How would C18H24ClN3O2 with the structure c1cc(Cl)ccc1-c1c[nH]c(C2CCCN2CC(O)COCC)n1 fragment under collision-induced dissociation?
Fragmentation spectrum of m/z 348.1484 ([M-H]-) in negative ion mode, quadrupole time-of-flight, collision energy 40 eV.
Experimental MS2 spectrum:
ProductMz abundance
 155.0600         3
 177.0224        15
 190.0297        20
 191.0372        34
 202.0203         2
 203.0377        26
 216.0455        23
 217.0536        29
 218.0477         8
 229.0542        16
 232.0638         9
 244.0630         2
 246.0803       100
 258.0790         6
 260.0965        49
 272.0951         3
 282.0795         4
 284.0970         7
 348.1495        35
Ion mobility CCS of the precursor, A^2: 188.2
